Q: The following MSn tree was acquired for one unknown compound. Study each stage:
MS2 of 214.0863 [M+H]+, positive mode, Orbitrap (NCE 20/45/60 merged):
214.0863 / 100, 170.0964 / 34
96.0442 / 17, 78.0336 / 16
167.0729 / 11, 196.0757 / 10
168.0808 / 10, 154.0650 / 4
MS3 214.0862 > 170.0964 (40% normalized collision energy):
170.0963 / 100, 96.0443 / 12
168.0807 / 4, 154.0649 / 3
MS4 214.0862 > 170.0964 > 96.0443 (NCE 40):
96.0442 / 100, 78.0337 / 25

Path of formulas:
C13H12NO2+ -(CO2)-> C12H12N+
FORMULA	C13H11NO2
SMILES	Cc1c(C(=O)O)cccc1-c1ccccn1
